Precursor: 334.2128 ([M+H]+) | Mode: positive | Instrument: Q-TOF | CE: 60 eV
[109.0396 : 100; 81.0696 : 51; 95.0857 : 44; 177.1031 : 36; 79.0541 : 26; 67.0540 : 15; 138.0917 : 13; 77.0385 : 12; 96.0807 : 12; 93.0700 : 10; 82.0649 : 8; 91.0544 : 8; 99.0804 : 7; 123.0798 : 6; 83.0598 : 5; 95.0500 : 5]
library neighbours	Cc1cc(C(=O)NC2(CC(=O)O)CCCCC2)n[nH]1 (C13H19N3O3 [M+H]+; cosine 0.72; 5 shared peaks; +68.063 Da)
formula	C18H27N3O3
fragments	109.0396 C5H5N2O+; 95.0857 C7H11+; 81.0696 C6H9+
name	3-[1-(3-cyclopentyl-1-methyl-1H-pyrazole-5-carbonyl)piperidin-4-yl]propanoic acid
smiles	Cn1nc(C2CCCC2)cc1C(=O)N1CCC(CCC(=O)O)CC1
